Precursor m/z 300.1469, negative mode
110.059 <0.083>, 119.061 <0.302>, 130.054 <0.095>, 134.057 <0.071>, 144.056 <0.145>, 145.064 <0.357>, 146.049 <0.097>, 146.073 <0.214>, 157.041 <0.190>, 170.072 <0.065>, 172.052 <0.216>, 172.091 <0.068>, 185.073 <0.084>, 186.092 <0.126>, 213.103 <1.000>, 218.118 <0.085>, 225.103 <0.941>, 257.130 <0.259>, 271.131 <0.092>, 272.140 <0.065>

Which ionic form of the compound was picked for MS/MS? [M-H]-
What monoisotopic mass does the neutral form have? 301.1539
Which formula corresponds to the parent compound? C15H19N5O2
Total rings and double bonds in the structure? 9
Inferred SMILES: c1cc(Cc2nnn[nH]2)ccc1NC(=O)C1(CCOC)CC1
Instrument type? Bruker timsTOF Pro 2
Which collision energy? 40 eV
Collision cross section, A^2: 186.8
